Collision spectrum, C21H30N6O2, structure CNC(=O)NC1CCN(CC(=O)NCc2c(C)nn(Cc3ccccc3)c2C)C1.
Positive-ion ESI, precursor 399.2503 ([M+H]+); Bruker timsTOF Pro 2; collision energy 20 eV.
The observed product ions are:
(199.1234) 100 | (213.1367) 4 | (342.2309) 8 | (368.2110) 7 | (399.2545) 22
Ion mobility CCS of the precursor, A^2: 266.3
